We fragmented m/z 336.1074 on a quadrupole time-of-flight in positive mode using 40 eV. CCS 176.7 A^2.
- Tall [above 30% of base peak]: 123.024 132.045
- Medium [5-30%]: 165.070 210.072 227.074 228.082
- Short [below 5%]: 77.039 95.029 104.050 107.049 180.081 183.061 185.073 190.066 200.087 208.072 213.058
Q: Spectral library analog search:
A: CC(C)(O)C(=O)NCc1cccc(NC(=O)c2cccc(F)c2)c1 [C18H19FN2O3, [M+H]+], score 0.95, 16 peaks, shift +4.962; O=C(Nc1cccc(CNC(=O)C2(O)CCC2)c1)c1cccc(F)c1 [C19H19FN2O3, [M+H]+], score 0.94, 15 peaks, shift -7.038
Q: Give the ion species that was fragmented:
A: [M+H]+
Q: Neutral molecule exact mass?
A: 335.0991
Q: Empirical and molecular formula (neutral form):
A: C17H18FNO3S
Q: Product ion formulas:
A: 228.082 C14H11FNO+, 132.045 C8H6NO+, 123.024 C7H4FO+
Q: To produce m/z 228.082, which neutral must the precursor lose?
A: C3H8O2S
Q: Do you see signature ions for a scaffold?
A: 77.039 = phenyl
Q: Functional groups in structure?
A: amide, sulfone, benzene ring, aryl fluoride
Q: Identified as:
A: 3-fluoro-N-{3-[(propane-2-sulfonyl)methyl]phenyl}benzamide
Q: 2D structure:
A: CC(C)S(=O)(=O)Cc1cccc(NC(=O)c2cccc(F)c2)c1
